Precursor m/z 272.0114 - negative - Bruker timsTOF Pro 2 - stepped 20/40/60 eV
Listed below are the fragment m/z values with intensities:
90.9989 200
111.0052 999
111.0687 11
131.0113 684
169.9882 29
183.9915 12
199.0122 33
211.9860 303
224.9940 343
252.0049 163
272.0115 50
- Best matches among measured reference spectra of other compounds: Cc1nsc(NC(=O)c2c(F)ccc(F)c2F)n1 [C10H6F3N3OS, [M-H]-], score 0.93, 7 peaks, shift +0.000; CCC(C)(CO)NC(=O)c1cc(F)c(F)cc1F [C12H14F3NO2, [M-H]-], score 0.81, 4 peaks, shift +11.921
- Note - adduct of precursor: [M-H]-
- What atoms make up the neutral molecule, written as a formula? C10H6F3N3OS
- What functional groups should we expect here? amide; benzene ring; aryl fluoride
- Can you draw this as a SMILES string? N(C(=O)c1c(F)cc(F)cc1F)c1nc(C)ns1
